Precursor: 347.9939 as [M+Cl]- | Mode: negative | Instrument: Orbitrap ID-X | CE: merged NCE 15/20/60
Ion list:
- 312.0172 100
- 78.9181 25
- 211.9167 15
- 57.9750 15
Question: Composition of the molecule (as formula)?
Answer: C12H16BrN3S
Question: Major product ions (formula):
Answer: 312.0172 C12H15BrN3S-; 211.9167 C7H3BrNS-; 57.9750 CNS-
Question: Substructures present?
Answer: tertiary amine; aniline nitrogen; benzene ring; piperazine; aryl bromide
Question: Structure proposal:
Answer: CN1CCN(C(=S)Nc2ccc(Br)cc2)CC1
